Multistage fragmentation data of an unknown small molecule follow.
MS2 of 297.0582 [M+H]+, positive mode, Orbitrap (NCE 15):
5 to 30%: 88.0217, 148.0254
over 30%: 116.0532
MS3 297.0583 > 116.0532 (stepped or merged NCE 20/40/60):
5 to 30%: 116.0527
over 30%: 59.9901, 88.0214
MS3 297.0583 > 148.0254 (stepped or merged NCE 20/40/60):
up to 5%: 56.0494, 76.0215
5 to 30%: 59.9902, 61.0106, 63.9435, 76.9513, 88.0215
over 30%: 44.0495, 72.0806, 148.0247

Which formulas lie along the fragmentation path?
C10H21N2S4+ -(C5H11NS3)-> C5H10NS+
C10H21N2S4+ -(C5H11NS2)-> C5H10NS2+
Q: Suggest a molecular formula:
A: C10H20N2S4
Q: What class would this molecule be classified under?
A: Amines
Q: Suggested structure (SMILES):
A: CCN(CC)C(=S)SSC(=S)N(CC)CC
Q: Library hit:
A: disulfiram
